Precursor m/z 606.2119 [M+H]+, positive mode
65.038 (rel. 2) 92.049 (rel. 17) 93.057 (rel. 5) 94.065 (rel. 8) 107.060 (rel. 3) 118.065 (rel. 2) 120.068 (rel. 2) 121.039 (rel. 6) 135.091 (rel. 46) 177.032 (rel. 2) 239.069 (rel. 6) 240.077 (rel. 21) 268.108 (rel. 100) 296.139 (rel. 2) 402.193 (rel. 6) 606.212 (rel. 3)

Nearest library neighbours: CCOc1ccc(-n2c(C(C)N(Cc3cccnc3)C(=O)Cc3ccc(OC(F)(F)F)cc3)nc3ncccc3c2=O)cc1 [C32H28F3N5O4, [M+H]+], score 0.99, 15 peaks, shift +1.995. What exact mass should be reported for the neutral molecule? 605.2050. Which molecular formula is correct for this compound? C32H27F4N5O3. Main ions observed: 268.108 C15H14N3O2+; 240.077 C13H10N3O2+; 135.091 C8H11N2+; 94.065 C6H8N+; 92.049 C6H6N+. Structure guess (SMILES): CCOc1ccc(-n2c(C(C)N(Cc3cccnc3)C(=O)Cc3ccc(F)c(C(F)(F)F)c3)nc3ncccc3c2=O)cc1. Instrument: Orbitrap ID-X. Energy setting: NCE 20/30/60 merged.
